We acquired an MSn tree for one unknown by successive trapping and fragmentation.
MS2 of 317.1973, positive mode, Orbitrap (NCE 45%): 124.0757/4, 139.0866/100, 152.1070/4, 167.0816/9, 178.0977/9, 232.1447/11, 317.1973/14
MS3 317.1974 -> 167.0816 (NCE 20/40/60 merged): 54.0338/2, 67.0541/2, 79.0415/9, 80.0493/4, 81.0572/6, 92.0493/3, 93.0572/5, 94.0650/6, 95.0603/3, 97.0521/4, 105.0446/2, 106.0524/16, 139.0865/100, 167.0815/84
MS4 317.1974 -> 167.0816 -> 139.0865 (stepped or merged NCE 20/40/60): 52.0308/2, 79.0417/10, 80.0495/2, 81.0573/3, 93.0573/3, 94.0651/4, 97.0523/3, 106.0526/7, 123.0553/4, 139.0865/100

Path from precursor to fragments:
C17H25N4O2+ -(C9H14N2)-> C8H11N2O2+ -(CO)-> C7H11N2O+
1. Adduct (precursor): [M+H]+
2. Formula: C17H24N4O2
3. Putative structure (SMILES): CN(C)c1ccnc(C(=O)N2CCC(N3CCCC3=O)CC2)c1
